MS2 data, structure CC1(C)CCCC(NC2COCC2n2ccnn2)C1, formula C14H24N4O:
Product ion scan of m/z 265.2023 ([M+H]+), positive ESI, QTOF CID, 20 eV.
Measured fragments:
	265.203 999 = C14H25N4O+
	237.196 103
	155.093 798 = C6H11N4O+
	127.087 568
	126.079 81
	111.117 57 = C8H15+
	86.060 139 = C4H8NO+
	84.045 21 = C4H6NO+
	69.070 60 = C5H9+
CCS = 165.4
